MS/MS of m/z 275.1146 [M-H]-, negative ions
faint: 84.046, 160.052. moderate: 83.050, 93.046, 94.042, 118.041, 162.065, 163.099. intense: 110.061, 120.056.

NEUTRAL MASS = 276.1222
FORMULA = C13H16N4O3
FRAGMENTS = 163.099 C8H11N4-; 160.052 C8H6N3O-; 120.056 C6H6N3-; 118.041 C6H4N3-; 110.061 C6H8NO-; 94.042 C4H4N3-; 93.046 C5H5N2-; 83.050 C5H7O-
SMILES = O=C(O)C1(C(=O)N2CCN(c3cccnn3)CC2)CC1
INSTRUMENT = Bruker timsTOF Pro 2
COLLISION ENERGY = 40 eV
CCS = 167.4
